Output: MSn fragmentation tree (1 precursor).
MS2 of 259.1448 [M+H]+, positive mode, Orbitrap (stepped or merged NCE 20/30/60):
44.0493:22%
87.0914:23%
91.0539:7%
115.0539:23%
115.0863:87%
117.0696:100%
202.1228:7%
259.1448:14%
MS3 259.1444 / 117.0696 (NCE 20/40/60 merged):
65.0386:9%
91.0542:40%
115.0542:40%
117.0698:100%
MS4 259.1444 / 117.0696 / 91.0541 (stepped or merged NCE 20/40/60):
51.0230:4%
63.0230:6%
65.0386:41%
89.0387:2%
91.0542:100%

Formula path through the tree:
C15H19N2O2+, minus C6H10N2O2 gives C9H9+, minus C2H2 gives C7H7+
{"formula": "C15H18N2O2", "smiles": "O=C1CN(C(=O)C2Cc3ccccc3C2)CCCN1"}
